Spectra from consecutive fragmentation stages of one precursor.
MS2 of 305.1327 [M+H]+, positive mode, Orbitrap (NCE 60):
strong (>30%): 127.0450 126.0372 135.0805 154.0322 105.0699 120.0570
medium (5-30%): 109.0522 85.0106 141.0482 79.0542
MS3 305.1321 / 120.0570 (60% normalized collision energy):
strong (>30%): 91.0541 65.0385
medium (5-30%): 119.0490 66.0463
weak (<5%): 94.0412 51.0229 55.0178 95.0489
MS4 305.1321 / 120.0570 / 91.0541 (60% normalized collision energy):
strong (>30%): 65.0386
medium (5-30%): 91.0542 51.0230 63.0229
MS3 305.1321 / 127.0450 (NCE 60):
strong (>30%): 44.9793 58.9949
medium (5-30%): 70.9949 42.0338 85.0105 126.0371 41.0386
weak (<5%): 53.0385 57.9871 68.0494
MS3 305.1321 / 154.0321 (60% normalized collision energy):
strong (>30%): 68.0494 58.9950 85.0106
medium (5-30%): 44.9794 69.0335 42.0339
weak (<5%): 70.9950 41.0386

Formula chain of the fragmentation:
C16H21N2O2S+, minus C8H13N2OS gives C8H8O+, minus CHO gives C7H7+
C16H21N2O2S+, minus C10H12NO2 gives C6H9NS+
C16H21N2O2S+, minus C9H13NO gives C7H8NOS+
Formula: C16H20N2O2S
Smiles: COc1ccc(CCNC(=O)Cc2sc(C)nc2C)cc1
